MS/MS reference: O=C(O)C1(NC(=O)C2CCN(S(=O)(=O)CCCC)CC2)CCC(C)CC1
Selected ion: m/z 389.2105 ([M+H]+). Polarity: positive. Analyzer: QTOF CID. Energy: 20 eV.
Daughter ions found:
{"mz": [112.1127,158.1177,204.1060,232.1008,343.2060,345.2032,371.1998],
 "I": [287,20,120,99,999,73,99],
 "ion": ["C7H14N+","C8H16NO2+","C9H18NO2S+","C10H18NO3S+","C17H31N2O3S+","","C18H31N2O4S+"]}
Collision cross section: 189.4
